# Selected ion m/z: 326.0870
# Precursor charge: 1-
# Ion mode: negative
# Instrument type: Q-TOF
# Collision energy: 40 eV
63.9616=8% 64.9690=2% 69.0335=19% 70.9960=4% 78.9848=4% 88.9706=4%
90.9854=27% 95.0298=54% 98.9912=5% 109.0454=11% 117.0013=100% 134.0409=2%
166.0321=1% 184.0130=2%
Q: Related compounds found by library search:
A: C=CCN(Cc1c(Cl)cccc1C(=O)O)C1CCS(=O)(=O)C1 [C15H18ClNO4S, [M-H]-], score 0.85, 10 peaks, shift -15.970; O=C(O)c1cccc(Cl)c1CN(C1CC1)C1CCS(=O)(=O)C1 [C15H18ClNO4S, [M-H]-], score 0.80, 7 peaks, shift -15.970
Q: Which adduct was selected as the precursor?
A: [M-H]-
Q: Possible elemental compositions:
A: C15H18FNO4S (+0.7 ppm), C13H20F3NOS2 (+1.3 ppm), C16H19F2NS2 (+4.8 ppm); 58 CHNOPSFCl formulas within 10 ppm
Q: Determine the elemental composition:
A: C15H18FNO4S
Q: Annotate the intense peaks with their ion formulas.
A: 117.0013 C4H5O2S-, 95.0298 C6H4F-, 90.9854 C2H3O2S-
Q: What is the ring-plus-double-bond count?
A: 7
Q: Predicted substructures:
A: carboxylic acid, sulfone, tertiary amine, benzene ring, aryl fluoride
Q: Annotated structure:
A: C=CCN(Cc1ccc(F)cc1C(=O)O)C1CCS(=O)(=O)C1
